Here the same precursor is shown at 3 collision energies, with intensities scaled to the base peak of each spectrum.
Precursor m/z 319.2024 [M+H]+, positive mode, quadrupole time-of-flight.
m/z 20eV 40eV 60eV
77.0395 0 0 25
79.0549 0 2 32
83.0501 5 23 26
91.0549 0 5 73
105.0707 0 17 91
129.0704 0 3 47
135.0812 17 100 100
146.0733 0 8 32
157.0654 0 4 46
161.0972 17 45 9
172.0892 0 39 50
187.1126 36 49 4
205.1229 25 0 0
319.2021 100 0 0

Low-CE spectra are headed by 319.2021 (C18H27N2O3+); high-CE spectra are headed by 135.0812 (C9H11O+).
Question: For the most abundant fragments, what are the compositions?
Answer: 205.1229 C13H17O2+, 187.1126 C13H15O+, 172.0892 C12H12O+, 161.0972 C11H13O+, 157.0654 C11H9O+, 146.0733 C10H10O+, 135.0812 C9H11O+, 129.0704 C10H9+
Question: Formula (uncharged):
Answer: C18H26N2O3
Question: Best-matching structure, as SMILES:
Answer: Cc1ccc(CNC(=O)C2CCNC2)c(OCC2CCOC2)c1
Question: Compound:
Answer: N-({4-methyl-2-[(oxolan-3-yl)methoxy]phenyl}methyl)pyrrolidine-3-carboxamide
